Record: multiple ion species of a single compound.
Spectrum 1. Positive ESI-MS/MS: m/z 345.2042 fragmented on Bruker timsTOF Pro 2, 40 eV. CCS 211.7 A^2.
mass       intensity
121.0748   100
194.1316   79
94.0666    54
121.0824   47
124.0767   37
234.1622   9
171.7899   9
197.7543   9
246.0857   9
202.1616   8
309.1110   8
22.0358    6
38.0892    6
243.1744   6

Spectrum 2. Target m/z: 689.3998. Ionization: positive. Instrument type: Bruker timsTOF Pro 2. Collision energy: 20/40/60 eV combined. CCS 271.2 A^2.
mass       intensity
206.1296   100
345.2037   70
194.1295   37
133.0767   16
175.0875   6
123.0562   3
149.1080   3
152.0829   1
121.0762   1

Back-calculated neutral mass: 344.1969 from 345.2042 as [M+H]+; 344.1963 from 689.3998 as [2M+H]+.
- Chemical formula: C17H24N6O2
- Assigned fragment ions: from the [2M+H]+ precursor, 345.2037 C17H25N6O2+, 206.1296 C11H16N3O+, 194.1295 C10H16N3O+, 175.0875 C10H11N2O+, 133.0767 C8H9N2+
- Translate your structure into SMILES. Cc1[nH]nc(C(=O)NCC2CCC(=O)N(C)C2c2cnn(C)c2)c1C
